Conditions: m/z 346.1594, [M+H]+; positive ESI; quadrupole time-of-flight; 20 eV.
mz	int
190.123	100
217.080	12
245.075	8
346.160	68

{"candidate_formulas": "C13H26F2NO5P (+1.3 ppm), C18H23N3O2S (+3.0 ppm), C10H28ClN7S2 (-4.3 ppm), C11H23F3N5O2P (-5.9 ppm), C20H24ClNO2 (+7.4 ppm); 58 CHNOPSFCl formulas within 10 ppm", "formula": "C18H23N3O2S", "precursor_ion": "C18H24N3O2S+", "smiles": "CCc1cnc(NC(=O)C(c2ccccc2)N2CCC(O)CC2)s1"}
